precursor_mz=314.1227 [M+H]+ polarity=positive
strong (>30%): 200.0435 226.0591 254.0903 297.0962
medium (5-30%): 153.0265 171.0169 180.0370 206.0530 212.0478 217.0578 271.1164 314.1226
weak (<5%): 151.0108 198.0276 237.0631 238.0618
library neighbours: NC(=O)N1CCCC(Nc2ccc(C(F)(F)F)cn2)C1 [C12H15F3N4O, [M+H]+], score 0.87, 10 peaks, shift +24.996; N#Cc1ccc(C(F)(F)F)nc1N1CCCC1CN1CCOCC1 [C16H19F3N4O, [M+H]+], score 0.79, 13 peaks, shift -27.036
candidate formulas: C15H18ClF2N3 (-1.0 ppm), C13H14F3N5O (+1.2 ppm), C11H19N7S2 (+3.5 ppm); 38 CHNOPSFCl formulas within 10 ppm
formula: C13H14F3N5O
fragments: 297.0962 C13H12F3N4O+, 254.0903 C12H11F3N3+, 226.0591 C10H7F3N3+, 200.0435 C8H5F3N3+, 171.0169 C7H2F3N2+
smiles: N#Cc1ccc(C(F)(F)F)nc1NC1CCCN(C(N)=O)C1
instrument: Bruker timsTOF Pro 2
collision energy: 20/40/60 eV combined
ccs: 165.7
